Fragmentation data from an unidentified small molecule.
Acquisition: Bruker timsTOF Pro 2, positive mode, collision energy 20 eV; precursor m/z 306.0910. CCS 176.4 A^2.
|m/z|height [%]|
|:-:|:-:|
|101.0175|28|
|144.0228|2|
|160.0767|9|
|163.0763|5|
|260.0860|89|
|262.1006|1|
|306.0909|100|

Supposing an [M+H]+ ion, M works out to 306.0910 - 1.0073 = 305.0837 Da.
Accurate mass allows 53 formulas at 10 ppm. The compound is C14H15N3O3S (+1.0 ppm, 9 rings plus double bonds).
Diagnostic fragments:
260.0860 C13H14N3OS+, loss of formic acid (or H2O + CO) (CH2O2)
163.0763 C10H11O2+, loss of C4H5N3OS
160.0767 C10H10NO+, loss of C4H6N2O2S
101.0175 C3H5N2S+, loss of C11H11NO3
Putative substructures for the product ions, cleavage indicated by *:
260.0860 *C(NC(=O)c1snnc1C)c1ccc(C)c(C)c1
163.0763 *C(C(=O)O)c1ccc(C)c(C)c1
101.0175 *c1snnc1C
Hit: 2-(3,4-dimethylphenyl)-2-[(4-methyl-1,2,3-thiadiazol-5-yl)formamido]acetic acid, C14H15N3O3S, Cc1ccc(C(NC(=O)c2snnc2C)C(=O)O)cc1C
